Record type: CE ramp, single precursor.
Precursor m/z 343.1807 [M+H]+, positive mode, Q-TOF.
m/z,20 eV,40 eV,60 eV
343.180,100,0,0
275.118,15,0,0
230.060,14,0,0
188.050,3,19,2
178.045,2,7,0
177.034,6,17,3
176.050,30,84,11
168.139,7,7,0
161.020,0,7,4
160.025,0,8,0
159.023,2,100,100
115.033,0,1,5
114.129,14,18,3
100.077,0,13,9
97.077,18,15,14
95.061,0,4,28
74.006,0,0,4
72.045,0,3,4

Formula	C15H26N4O3S
Smiles	CCN(C(=O)CCNS(=O)(=O)c1cn(C)c(C)n1)C1CCCC1
